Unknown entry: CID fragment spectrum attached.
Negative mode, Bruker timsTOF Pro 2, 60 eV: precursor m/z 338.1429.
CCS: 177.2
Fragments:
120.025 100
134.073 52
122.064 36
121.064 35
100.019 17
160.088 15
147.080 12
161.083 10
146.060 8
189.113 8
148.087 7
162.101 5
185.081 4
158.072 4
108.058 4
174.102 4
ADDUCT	[M-H]-
PRECURSOR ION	C18H17FN5O-
FORMULA	C18H18FN5O
RDBE	12
GROUPS	amide; nitrile; benzene ring; piperidine; aryl fluoride
SMILES	N#Cc1c(F)cccc1C(=O)N1CCCC(c2n[nH]c(C3CC3)n2)C1
